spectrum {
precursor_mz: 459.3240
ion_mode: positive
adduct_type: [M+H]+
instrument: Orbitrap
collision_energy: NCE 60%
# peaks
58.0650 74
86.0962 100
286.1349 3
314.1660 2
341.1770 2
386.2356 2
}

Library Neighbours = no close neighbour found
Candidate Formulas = C17H43FN8O3S (+1.0 ppm), C28H38N6 (+2.0 ppm), C20H42N8O2S (+3.4 ppm), C24H43F5O2 (-3.5 ppm), C27H42N2O4 (+4.9 ppm); 26 CHNOPSFCl formulas within 5 ppm
Formula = C28H38N6
Precursor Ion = C28H39N6+
Fragments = 286.1349 C19H16N3+, 86.0962 C5H12N+, 58.0650 C3H8N+
Smiles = Cc1cc(NCCCN(C)C)c2ccc3c(ccc4c(NCCCN(C)C)cc(C)nc43)c2n1
